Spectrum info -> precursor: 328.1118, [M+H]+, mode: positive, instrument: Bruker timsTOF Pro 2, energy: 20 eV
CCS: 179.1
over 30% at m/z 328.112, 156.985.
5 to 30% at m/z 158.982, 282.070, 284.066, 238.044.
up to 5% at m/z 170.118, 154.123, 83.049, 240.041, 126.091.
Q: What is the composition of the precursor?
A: C16H20ClFNO3+
Q: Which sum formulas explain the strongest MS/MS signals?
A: 282.070 C14H14ClFNO2+, 238.044 C12H10ClFNO+, 170.118 C9H16NO2+, 156.985 C7H3ClFO+
Q: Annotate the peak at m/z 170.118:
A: C9H16NO2+
Q: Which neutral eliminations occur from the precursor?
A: C2H6O (ethanol) to 282.070
Q: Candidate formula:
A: C16H19ClFNO3
Q: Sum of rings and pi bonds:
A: 7
Q: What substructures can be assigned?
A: ester, amide, benzene ring, piperidine, aryl fluoride, aryl chloride
Q: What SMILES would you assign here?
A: C1CC(CC(=O)OCC)CCN1C(=O)c1ccc(F)c(Cl)c1
